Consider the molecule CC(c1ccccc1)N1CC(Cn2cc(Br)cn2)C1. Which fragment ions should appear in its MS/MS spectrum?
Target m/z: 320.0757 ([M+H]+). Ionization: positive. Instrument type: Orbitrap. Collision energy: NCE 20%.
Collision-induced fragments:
<Mz>105.070 201.002 216.013 320.075</Mz>
<RelativeIntensity>31 5 23 100</RelativeIntensity>
<ann>"C8H9+" "C7H10BrN2+" "C7H11BrN3+" "C15H19BrN3+"</ann>
